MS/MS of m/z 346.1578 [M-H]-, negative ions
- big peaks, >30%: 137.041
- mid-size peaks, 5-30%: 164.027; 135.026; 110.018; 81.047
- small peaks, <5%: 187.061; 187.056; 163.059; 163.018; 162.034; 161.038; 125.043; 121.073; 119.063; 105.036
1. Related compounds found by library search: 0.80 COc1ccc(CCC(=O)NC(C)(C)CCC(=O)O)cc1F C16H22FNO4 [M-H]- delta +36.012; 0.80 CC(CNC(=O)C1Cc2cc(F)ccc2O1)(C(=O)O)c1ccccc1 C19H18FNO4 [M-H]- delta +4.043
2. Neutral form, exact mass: 347.1645
3. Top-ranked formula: C18H22FN3O3
4. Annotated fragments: 137.041 C8H6FO-, 135.026 C8H4FO-
5. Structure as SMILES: COc1ccc(CCC(=O)NC2CC(O)C2n2cc(C)cn2)cc1F
6. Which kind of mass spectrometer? Bruker timsTOF Pro 2
7. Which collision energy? 60 eV
8. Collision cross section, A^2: 181.9
